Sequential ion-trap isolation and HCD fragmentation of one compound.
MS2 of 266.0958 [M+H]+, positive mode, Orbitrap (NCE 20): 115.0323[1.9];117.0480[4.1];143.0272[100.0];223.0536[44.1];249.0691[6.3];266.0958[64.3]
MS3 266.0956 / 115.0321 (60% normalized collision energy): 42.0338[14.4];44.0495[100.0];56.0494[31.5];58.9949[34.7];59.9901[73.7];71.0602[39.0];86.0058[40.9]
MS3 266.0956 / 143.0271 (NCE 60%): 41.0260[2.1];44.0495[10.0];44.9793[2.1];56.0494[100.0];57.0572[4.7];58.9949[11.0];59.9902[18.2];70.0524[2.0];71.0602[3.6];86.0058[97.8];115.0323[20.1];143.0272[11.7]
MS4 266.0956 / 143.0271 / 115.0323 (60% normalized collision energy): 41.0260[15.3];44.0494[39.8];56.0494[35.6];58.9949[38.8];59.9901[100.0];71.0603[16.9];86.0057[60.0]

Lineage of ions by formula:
C12H16N3O2S+, minus C8H9NO2 gives C4H7N2S+
C12H16N3O2S+, minus C7H9NO gives C5H7N2OS+, minus CO gives C4H7N2S+
{"formula": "C12H15N3O2S", "smiles": "COc1ccc(NC(=O)CSC2=NCCN2)cc1"}
